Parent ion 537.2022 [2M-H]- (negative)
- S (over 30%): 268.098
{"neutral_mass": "269.1052", "formula": "C16H15NO3", "instrument": "Bruker timsTOF Pro 2", "collision_energy": "20 eV", "ccs": "224.3"}
